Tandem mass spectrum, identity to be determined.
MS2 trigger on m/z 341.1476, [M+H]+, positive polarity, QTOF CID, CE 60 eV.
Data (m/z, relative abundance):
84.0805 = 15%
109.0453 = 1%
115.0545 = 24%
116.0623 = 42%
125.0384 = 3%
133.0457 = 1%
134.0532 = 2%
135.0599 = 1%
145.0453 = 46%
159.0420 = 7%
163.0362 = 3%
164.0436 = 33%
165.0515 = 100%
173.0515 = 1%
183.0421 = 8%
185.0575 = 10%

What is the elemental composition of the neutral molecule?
C17H19F3N2O2
Structure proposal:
O=C1NCCCCC1NC(=O)C1(c2cccc(C(F)(F)F)c2)CC1
